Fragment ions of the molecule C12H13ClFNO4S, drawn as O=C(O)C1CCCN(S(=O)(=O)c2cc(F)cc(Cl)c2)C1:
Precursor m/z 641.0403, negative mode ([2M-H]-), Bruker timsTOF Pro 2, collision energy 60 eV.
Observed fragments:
276.0267	100
192.9530	6
207.9641	3
CCS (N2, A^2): 225.7
